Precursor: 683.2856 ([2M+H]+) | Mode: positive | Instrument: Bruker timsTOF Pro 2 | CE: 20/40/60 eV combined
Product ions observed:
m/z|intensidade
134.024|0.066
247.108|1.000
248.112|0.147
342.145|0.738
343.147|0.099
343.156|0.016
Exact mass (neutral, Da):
341.1376
What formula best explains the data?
C18H19N3O4
Which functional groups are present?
amide, methoxy, nitrile, pyridine, pyrrolidine, furan
Structure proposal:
COC1CC(COc2cccnc2)N(C(=O)c2cc(C#N)oc2C)C1
Structure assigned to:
4-[(2S,4R)-4-methoxy-2-[(pyridin-3-yloxy)methyl]pyrrolidine-1-carbonyl]-5-methylfuran-2-carbonitrile
